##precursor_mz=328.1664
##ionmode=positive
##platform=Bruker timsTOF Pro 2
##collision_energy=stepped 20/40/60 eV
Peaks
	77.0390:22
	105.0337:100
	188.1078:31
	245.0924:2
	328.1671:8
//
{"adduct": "[M+H]+", "formula": "C18H21N3O3", "smiles": "o1c(C2CCCO2)nnc1C1CCCCN1C(=O)c1ccccc1", "name": "1-benzoyl-2-{5-[(2R)-oxolan-2-yl]-1,3,4-oxadiazol-2-yl}piperidine"}
